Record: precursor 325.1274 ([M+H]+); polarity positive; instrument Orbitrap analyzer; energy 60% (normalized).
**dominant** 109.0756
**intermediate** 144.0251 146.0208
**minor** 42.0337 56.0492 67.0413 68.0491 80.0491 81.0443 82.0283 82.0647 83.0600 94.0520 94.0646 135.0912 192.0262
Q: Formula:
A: C15H15F3N4O
Q: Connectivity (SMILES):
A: Cn1ncc2c1CCCN(C(=O)c1ncccc1C(F)(F)F)C2
